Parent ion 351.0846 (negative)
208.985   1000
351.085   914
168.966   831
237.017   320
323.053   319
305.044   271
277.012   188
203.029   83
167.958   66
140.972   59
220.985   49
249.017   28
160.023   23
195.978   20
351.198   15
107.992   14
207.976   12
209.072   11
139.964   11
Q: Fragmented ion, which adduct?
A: [M-H]-
Q: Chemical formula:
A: C16H20N2O3S2
Q: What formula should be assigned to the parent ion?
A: C16H19N2O3S2-
Q: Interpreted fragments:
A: 323.053 C14H15N2O3S2-, 305.044 C14H13N2O2S2-, 277.012 C12H9N2O2S2-, 237.017 C10H9N2OS2-, 220.985 C9H5N2OS2-, 208.985 C8H5N2OS2-, 203.029 C10H7N2OS-
Q: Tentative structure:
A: CCOC(=O)C(C)CCc1nc2sc3c(c2c(=O)[nH]1)CCCS3
Q: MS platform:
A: Bruker timsTOF Pro 2
Q: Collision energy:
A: stepped 20/40/60 eV
Q: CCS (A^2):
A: 186.2
